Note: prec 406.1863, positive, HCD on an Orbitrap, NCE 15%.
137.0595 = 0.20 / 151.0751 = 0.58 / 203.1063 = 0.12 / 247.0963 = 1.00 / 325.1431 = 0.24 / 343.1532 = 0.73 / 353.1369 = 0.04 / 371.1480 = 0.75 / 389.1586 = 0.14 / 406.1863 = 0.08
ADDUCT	[M+NH4]+
CANDIDATE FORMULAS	C12H26F2N6O2S2 (-0.5 ppm), C21H24O7 (+0.7 ppm), C15H17FN10O2 (+1.2 ppm); 59 CHNOPSFCl formulas within 5 ppm
FORMULA	C21H24O7
CLASS	Furanoid lignans
NP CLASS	Shikimates and Phenylpropanoids > Lignans
NAME	Trachelogenin
SMILES	COc1cc(CC2(O)C(=O)OCC2Cc2ccc(OC)c(OC)c2)ccc1O
REPORTED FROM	Ipomoea cairica, Trachelospermum axillare and 3 more
